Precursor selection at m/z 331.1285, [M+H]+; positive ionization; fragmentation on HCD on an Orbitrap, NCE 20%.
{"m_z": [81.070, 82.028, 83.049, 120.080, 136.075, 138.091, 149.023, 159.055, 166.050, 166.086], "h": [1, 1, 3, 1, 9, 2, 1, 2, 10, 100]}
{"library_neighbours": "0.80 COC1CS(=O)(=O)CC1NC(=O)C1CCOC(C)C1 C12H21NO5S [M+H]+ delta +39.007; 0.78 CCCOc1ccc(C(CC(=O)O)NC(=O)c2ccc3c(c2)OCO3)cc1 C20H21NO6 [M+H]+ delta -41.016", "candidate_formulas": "C17H18N2O5 (-1.1 ppm), C23H16F2 (-2.4 ppm), C10H15FN8O4 (+3.6 ppm); 30 CHNOPSFCl formulas within 5 ppm", "formula": "C17H18N2O5", "smiles": "Cc1cc(C2(NC(=O)c3cccc(C(=O)O)c3)CCOCC2)on1"}
